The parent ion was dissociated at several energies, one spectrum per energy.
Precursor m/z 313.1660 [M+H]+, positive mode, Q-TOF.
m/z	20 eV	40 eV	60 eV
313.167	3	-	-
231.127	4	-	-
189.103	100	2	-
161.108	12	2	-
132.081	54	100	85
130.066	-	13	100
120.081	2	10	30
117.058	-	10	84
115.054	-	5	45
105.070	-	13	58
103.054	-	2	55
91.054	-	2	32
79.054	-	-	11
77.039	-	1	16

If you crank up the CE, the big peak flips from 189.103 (C11H13N2O+) to 130.066 (C9H8N+).
1. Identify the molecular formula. C17H20N4O2
2. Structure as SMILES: O=C1CN(Cc2noc(C3CCC3)n2)C(c2ccccc2)CN1
